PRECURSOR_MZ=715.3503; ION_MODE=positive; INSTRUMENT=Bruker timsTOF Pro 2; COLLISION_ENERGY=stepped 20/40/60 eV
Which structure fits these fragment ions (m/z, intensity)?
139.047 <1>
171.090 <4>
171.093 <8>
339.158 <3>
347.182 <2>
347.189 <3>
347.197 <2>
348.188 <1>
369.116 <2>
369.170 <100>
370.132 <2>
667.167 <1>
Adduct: [2M+Na]+
Neutral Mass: 346.1794
Formula: C21H22N4O
Precursor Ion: C42H44N8NaO2+
Fragments: 369.170 C21H22N4NaO+; 171.093 C11H11N2+; 171.090 C9H12N2Na+
Rdbe: 13
Smiles: Cc1nn(-c2ccccc2)cc1CNc1ccc2c(c1)CCCC(=O)N2
